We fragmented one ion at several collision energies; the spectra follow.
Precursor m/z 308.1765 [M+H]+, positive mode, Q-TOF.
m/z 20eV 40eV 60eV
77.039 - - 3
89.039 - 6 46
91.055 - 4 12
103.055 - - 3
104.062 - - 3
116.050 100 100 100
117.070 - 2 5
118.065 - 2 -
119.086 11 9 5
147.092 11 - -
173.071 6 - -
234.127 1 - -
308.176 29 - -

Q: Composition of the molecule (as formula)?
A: C19H21N3O
Q: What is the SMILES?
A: CN(Cc1cccc(C#N)c1)C(=O)NCCc1cccc(C)c1
